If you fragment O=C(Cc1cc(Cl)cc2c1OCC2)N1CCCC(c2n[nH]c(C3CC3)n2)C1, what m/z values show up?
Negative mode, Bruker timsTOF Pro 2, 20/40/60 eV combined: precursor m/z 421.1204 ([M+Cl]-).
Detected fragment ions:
tall (above 30% of base peak) | 191.1298 [C10H15N4-] 385.1447 [C20H22ClN4O2-]
medium (5-30%) | 147.0788
short (below 5%) | 193.0043
